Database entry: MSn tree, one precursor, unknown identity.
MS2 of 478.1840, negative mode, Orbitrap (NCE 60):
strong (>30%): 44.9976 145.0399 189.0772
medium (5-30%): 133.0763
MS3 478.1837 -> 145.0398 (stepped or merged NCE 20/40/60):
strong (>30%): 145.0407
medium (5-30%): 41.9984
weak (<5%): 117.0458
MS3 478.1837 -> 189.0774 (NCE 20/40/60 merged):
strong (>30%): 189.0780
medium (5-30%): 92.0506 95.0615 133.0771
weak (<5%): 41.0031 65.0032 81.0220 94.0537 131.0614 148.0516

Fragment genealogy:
C23H24N7O5- -(C15H19N5O4)-> C8H5N2O-
Adduct	[M+HCOO]-
Formula	C22H23N7O3
Smiles	Cc1cc(C)n(-c2ccc(=O)n(CCNC(=O)CCn3cnc4ccccc4c3=O)n2)n1
